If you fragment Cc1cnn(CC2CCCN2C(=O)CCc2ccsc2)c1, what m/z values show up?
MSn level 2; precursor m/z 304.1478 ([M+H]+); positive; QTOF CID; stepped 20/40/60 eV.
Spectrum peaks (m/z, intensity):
strong (>30%): 97.0107 [C5H5S+] 222.0953 [C12H16NOS+]
medium (5-30%): 84.0804 [C5H10N+] 166.1342 [C9H16N3+] 224.0920 304.1483 [C16H22N3OS+]
weak (<5%): 111.0264 [C6H7S+]
Ion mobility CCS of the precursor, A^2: 167.9
